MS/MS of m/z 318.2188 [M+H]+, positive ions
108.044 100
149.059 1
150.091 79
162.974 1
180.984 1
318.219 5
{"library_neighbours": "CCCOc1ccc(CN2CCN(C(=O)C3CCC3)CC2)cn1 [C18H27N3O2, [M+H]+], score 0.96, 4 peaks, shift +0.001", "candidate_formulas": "C15H28FN3O3 (+0.2 ppm), C16H32NO3P (-1.4 ppm), C17H32ClNO2 (-2.0 ppm), C18H27N3O2 (+3.8 ppm); 5 CHNOPSFCl formulas within 5 ppm", "formula": "C18H27N3O2", "smiles": "CCCOc1ccc(CN2CCC(NC(=O)C3CCC3)C2)cn1", "name": "N-{1-[(6-PROPOXYPYRIDIN-3-YL)METHYL]PYRROLIDIN-3-YL}CYCLOBUTANECARBOXAMIDE", "instrument": "Orbitrap ID-X", "collision_energy": "NCE 30"}
